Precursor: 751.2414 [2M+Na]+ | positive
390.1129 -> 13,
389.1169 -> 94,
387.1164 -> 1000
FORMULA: C18H21FN2O3S
PRECURSOR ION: C36H42F2N4NaO6S2+
INSTRUMENT: Bruker timsTOF Pro 2
COLLISION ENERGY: 40 eV
CCS: 267.7
